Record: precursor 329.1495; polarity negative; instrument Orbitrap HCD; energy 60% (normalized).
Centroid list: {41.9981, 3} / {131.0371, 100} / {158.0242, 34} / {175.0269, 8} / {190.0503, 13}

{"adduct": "[M-H]-", "candidate_formulas": "C15H26ClF3O2 (-1.7 ppm), C18H22N2O4 (-3.6 ppm), C9H24FN6O4P (-3.9 ppm); 21 CHNOPSFCl formulas within 5 ppm", "formula": "C18H22N2O4", "precursor_ion": "C18H21N2O4-", "rdbe": "9", "groups": "ester, amide, methoxy, secondary amine, benzene ring, piperidine, furan", "smiles": "COC(=O)c1cc2cc(NC(=O)CCC3CCNCC3)ccc2o1"}
